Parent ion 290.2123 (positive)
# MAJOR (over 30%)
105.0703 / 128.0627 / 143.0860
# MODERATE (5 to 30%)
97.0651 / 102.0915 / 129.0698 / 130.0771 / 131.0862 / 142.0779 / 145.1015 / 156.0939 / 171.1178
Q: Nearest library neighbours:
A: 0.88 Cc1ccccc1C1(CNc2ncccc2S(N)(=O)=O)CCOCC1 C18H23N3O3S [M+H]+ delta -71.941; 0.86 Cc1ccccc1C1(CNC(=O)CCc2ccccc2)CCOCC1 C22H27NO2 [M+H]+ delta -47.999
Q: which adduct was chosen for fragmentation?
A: [M+H]+
Q: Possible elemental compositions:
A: C11H27N7S (+0.5 ppm), C18H27NO2 (+2.9 ppm), C13H28ClN5 (+5.9 ppm), C13H25F2N5 (-9.6 ppm); 7 CHNOPSFCl formulas within 10 ppm
Q: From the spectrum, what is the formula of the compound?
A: C18H27NO2
Q: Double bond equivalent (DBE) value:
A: 6
Q: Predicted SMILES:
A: Cc1ccccc1C1(CNC(=O)CC(C)C)CCOCC1
Q: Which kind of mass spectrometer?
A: Bruker timsTOF Pro 2
Q: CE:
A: 40 eV
Q: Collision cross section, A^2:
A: 170.6
